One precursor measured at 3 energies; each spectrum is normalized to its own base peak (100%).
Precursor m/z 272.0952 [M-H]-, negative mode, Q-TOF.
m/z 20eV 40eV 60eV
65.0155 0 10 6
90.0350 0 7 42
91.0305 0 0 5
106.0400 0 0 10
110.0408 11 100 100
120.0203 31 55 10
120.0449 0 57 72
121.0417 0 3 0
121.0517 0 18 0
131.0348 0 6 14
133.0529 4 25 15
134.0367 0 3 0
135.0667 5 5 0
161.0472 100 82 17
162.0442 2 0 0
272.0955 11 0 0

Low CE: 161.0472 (C7H5N4O-) most intense. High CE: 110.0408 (C6H5FN-) most intense.
Fragments: 161.0472 C7H5N4O-; 131.0348 C6H3N4-; 121.0517 C5H5N4-; 120.0449 C7H6NO-; 110.0408 C6H5FN-; 106.0400 C5H4N3-; 90.0350 C6H4N-
Formula: C13H12FN5O
Smiles: Cc1nn(CC(=O)Nc2cccc(F)c2)c(N)c1C#N
